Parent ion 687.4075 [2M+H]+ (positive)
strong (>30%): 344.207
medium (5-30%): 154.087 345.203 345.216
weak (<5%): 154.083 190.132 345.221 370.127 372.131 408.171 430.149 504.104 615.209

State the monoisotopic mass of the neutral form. 343.2008. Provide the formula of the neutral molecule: C18H25N5O2. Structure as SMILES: CCN(CC)c1ccc(-c2noc(C3CCCN(C(C)=O)C3)n2)cn1. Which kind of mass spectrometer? Bruker timsTOF Pro 2. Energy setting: 20/40 eV combined. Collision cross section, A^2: 249.6.
